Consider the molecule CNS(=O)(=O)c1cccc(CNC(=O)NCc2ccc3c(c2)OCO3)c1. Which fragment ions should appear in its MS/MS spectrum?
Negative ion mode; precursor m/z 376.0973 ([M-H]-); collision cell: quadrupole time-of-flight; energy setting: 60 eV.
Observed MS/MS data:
strong (>30%): 93.9967 [CH4NO2S-]
medium (5-30%): 63.9624 [O2S-] 64.9712 [HO2S-] 91.0187 [C6H3O-] 91.9802 [CH2NO2S-] 94.0019 104.0523 121.0273 133.0776 [C8H9N2-] 136.0380 145.0393 [C8H5N2O-] 147.0352 170.0297 [C7H8NO2S-] 200.0585
